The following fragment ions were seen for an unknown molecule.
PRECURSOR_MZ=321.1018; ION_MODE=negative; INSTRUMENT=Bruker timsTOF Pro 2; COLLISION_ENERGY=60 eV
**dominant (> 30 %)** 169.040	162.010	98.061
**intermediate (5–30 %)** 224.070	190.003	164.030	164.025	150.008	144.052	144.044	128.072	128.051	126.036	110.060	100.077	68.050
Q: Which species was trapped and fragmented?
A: [M-H]-
Q: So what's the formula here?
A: C16H19ClN2O3
Q: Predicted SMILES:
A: O=C(Cc1c[nH]c2cccc(Cl)c12)N1CCCC(O)(CO)C1
